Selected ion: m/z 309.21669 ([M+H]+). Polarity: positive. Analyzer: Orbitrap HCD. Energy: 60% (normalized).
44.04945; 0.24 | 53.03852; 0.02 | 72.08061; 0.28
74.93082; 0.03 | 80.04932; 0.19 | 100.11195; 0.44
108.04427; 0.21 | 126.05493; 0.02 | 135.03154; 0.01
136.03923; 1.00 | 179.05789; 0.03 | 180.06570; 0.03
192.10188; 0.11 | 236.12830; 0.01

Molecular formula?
C17H28N2O3
Ring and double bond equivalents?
5
Predicted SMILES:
c1(C(=O)OCCN(CC)CC)ccc(N)c(OCCCC)c1
Compound:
Oxybuprocaine
